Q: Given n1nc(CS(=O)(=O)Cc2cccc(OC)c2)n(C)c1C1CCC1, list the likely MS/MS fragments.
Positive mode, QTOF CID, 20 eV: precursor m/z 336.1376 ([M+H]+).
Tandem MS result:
Dominant, above 30% of base peak: 151.111; 272.176; 336.138 | Intermediate, 5-30%: 121.065; 244.145; 270.161; 271.168 | Minor, below 5%: 150.103
Collision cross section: 173.5
